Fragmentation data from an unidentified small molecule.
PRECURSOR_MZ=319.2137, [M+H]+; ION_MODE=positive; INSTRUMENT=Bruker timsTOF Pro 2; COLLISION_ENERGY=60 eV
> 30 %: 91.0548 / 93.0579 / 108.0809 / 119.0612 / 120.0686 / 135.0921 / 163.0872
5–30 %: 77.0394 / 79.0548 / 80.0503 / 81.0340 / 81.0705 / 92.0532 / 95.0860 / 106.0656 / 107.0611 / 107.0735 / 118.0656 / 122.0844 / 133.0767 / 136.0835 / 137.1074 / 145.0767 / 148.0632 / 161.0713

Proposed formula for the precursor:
C17H27N4O2+
Name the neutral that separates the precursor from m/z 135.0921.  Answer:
C9H16N2O2
Deduce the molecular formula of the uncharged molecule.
C17H26N4O2
RDBE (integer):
7
Predicted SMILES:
CCc1ncnc(CC)c1C(=O)NCC1CCC(C(N)=O)CC1
